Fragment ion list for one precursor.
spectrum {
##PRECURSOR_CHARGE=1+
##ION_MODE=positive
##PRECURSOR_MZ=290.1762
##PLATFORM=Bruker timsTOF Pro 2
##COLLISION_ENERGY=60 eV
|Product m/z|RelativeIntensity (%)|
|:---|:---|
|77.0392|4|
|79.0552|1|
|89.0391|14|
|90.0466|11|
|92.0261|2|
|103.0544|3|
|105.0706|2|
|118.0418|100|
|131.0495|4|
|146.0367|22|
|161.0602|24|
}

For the [M+H]+ case the neutral comes to 290.1762 - 1.0073 = 289.1689 Da.
Mass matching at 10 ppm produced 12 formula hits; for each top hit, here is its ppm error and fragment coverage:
C17H23NO3 +3.9 ppm, 98%
C15H20FN5 -4.7 ppm, 17%
C11H24N5O2P +7.5 ppm, 64%
C12H21F2N5O -8.6 ppm, 63%
C10H20FN7O2 +9.2 ppm, 75%
C17H23NO3 was retained as the molecular formula: +3.9 ppm, RDBE 7, best fragment agreement.
Major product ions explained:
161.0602 C10H9O2+, loss of C7H15NO
146.0367 C9H6O2+, loss of C8H18NO
131.0495 C9H7O+, loss of C8H17NO2
118.0418 C8H6O+, loss of C9H18NO2
90.0466 C7H6+, loss of C10H18NO3
89.0391 C7H5+, loss of C10H19NO3
77.0392 C6H5+, loss of C11H19NO3; phenyl
On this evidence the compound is 4-ethoxy-1-[(5-methoxy-1-benzofuran-2-yl)methyl]piperidine (C17H23NO3), SMILES CCOC1CCN(Cc2cc3cc(OC)ccc3o2)CC1.
